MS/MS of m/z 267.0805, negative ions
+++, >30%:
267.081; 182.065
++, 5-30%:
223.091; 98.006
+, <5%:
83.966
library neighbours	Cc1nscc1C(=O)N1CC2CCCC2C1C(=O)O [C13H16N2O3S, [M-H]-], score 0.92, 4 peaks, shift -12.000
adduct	[M-H]-
formula	C12H16N2O3S
fragments	223.091 C11H15N2OS-; 182.065 C9H12NOS-; 98.006 C4H4NS-
smiles	Cc1nscc1C(=O)N1CCC(C)(C(=O)O)CC1
name	4-methyl-1-(3-methyl-1,2-thiazole-4-carbonyl)piperidine-4-carboxylic acid
instrument	Bruker timsTOF Pro 2
collision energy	stepped 20/40/60 eV
ccs	187.0
